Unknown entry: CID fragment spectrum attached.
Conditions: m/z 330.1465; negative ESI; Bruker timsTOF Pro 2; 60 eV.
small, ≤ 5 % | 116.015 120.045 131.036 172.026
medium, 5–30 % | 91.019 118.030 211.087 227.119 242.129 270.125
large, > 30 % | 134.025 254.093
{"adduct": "[M-H]-", "formula": "C17H21N3O4", "rdbe": "9", "smiles": "COc1cc(NC(=O)c2cc(C(C)(C)C)nn2C)ccc1C(=O)O"}
